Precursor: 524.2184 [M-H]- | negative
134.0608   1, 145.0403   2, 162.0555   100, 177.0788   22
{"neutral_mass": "525.2264", "formula": "C31H31N3O5", "precursor_ion": "C31H30N3O5-", "fragments": "177.0788 C10H11NO2-, 162.0555 C9H8NO2-", "class": "Benzodiazines", "smiles": "COc1ccc(C2Nc3ccccc3C(=O)N2Cc2ccco2)cc1COc1c(C)cc(NC(C)=O)cc1C", "instrument": "Orbitrap ID-X", "collision_energy": "60% (normalized)"}
